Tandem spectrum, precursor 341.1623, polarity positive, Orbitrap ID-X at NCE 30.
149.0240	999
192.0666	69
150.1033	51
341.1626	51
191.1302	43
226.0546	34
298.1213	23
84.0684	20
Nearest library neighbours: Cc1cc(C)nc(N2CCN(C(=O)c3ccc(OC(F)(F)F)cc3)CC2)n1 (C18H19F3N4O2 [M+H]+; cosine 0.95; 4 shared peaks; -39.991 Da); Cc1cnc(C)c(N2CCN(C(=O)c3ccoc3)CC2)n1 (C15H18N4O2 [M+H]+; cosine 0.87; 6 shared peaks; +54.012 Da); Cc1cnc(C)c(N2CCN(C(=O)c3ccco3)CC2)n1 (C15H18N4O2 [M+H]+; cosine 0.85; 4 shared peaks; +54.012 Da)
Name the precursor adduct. [M+H]+
Neutral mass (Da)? 340.1535
Formula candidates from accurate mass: C13H23F3N4OS (+1.6 ppm), C11H20N10OS (+2.3 ppm), C18H20N4O3 (+4.4 ppm), C16H22F2N4S (+5.0 ppm); 25 CHNOPSFCl formulas within 5 ppm
Which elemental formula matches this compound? C18H20N4O3
Resolved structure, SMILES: c1(C(=O)N2CCN(Cc3ncc(C)cn3)CC2)ccc2c(c1)OCO2
